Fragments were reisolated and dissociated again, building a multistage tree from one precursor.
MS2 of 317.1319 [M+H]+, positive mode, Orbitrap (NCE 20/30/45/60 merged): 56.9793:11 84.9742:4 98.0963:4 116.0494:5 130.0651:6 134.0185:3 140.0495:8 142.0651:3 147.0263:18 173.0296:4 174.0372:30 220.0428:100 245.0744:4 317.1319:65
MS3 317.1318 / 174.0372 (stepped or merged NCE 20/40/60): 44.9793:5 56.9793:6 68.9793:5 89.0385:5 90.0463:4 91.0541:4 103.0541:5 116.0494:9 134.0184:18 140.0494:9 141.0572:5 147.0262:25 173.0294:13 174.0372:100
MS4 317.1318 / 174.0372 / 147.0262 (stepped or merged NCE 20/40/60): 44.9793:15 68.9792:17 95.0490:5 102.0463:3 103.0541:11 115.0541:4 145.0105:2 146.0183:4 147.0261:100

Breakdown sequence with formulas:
C17H21N2O2S+, minus C7H13NO2 gives C10H8NS+, minus CHN gives C9H7S+
Formula: C17H20N2O2S. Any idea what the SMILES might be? Cc1ccccc1-c1nc(C(=O)N2CCOCC(C)C2)cs1.
